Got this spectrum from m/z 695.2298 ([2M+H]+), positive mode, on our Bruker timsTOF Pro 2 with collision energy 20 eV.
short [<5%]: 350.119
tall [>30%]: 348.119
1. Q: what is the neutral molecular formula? C14H19F2N3O3S
2. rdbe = 6
